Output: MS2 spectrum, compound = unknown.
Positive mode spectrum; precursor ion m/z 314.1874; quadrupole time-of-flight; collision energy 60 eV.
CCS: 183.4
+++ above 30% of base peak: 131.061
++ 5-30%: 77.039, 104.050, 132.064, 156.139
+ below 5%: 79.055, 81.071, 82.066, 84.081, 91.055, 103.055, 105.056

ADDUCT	[M+H]+
FORMULA	C18H23N3O2
SMILES	O=C(Cc1ccc2[nH]ncc2c1)N1CCC(C2CCOC2)CC1
